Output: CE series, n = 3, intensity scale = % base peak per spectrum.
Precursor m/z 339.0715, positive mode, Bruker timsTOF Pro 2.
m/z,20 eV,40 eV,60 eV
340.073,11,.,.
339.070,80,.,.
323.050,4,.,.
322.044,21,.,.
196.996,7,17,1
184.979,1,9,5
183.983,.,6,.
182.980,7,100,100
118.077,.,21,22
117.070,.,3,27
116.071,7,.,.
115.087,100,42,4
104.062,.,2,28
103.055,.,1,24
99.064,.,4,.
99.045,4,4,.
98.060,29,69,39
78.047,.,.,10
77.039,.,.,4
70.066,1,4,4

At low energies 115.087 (C5H11N2O+) dominates the spectrum; 182.980 (C8H8Br+) does so at high energies.
adduct	[M+H]+
fragments	322.044 C15H17BrNO2+; 196.996 C9H10Br+; 182.980 C8H8Br+; 118.077 C9H10+; 117.070 C9H9+; 115.087 C5H11N2O+; 104.062 C8H8+; 103.055 C8H7+
formula	C15H19BrN2O2
smiles	Cc1cc(CCC(=O)NC2CCC(=O)NC2)ccc1Br
name	3-(4-bromo-3-methylphenyl)-N-(6-oxopiperidin-3-yl)propanamide
